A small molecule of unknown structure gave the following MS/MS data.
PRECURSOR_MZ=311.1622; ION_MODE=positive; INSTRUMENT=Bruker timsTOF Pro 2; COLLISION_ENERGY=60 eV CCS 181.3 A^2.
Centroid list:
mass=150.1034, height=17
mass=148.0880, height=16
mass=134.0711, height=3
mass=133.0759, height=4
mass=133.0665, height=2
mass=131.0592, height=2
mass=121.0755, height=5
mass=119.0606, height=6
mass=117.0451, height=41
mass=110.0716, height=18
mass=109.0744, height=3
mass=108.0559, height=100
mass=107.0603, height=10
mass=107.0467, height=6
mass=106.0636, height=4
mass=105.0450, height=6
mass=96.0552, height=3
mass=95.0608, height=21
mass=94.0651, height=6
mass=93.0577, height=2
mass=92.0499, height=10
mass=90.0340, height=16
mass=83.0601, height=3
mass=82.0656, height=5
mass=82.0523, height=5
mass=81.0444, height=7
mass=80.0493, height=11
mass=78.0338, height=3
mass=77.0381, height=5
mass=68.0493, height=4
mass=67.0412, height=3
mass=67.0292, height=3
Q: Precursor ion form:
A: [M+H]+
Q: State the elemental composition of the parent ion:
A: C16H19N6O+
Q: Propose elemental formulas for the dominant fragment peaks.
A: 117.0451 C7H5N2+, 108.0559 C5H6N3+, 95.0608 C5H7N2+
Q: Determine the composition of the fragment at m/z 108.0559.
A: C5H6N3+
Q: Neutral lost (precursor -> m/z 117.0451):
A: C9H14N4O
Q: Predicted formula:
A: C16H18N6O
Q: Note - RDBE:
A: 11
Q: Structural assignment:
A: Cc1nc(C(=O)NC2CCN(c3cnn(C)c3)C2)ccc1C#N
